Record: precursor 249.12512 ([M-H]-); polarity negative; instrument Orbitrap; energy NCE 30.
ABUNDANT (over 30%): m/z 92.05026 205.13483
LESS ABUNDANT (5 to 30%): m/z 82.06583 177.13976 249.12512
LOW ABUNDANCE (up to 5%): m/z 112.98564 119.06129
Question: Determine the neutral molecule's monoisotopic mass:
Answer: 250.1317
Question: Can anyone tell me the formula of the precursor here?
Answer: C13H17N2O3-
Question: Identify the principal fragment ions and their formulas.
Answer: 205.13483 C12H17N2O-, 177.13976 C11H17N2-, 92.05026 C6H6N-, 82.06583 C5H8N-
Question: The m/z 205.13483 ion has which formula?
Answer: C12H17N2O-
Question: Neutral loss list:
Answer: CO2 (carbon dioxide) to 205.13483
Question: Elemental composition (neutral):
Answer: C13H18N2O3
Question: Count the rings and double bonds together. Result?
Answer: 6
Question: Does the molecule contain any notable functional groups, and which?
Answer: carboxylic acid; amide; pyridine
Question: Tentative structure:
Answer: Cc1cccnc1C(=O)NC(CC(C)C)C(=O)O
